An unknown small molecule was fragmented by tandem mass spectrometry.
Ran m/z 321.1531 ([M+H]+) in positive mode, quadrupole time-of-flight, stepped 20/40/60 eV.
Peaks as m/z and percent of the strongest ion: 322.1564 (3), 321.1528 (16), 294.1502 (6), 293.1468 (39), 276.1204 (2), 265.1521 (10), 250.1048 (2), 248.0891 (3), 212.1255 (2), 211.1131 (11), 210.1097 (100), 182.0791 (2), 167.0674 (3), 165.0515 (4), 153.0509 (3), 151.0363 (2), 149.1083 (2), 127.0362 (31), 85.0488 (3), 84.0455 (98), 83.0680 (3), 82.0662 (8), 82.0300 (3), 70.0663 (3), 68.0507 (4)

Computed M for [M+H]+: 321.1531 - 1.0073 = 320.1458
35 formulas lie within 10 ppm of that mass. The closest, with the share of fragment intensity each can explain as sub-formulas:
C11H16N10O2 +0.2 ppm, 50%
C11H24N6OS2 +1.6 ppm, 58%
C16H18F2N4O +3.0 ppm, 62%
C10H20N6O6 +4.3 ppm, 50%
C9H15F3N10 +7.8 ppm, 54%
Since C16H18F2N4O explains more fragment intensity than any rival, it was chosen (+3.0 ppm, RDBE 9).
Going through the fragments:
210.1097 C12H14F2N+, loss of C4H5N3O
165.0515 C10H7F2+, loss of C6H12N4O
127.0362 C7H5F2+, loss of C9H14N4O
84.0455 C4H6NO+, loss of C12H13F2N3
82.0662 C5H8N+, loss of C11H11F2N3O
70.0663 C4H8N+, loss of C12H11F2N3O
68.0507 C4H6N+, loss of C12H13F2N3O
Everything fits Cn1cc(C(=O)N2CCC(Cc3ccc(F)c(F)c3)CC2)nn1, a C16H18F2N4O molecule.
